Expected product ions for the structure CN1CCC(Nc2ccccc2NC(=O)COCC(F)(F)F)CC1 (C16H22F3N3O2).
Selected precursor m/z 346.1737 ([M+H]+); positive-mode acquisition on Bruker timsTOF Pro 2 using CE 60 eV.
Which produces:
70.0651 <16>(C4H8N+) 82.0657 <6>(C5H8N+) 83.0731 <6>(C5H9N+) 94.0643 <2>(C6H8N+) 96.0815 <6>(C6H10N+)
98.0969 <100>(C6H12N+) 108.0690 <3> 113.0222 <2>(C3H4F3O+) 119.0626 <2> 131.0599 <2>(C8H7N2+)
157.0769 <4>
Collision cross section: 175.0
